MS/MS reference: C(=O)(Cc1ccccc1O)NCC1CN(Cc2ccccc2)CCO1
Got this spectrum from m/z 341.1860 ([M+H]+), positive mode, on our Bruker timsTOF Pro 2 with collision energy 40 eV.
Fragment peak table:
strong (>30%): 91.0544 [C7H7+]
medium (5-30%): 107.0495 [C7H7O+] 190.1231 [C12H16NO+] 207.1500 [C12H19N2O+]
weak (<5%): 86.0601 [C4H8NO+] 98.0603 [C5H8NO+] 100.0759 [C5H10NO+] 117.1023 [C5H13N2O+]
CCS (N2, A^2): 177.9
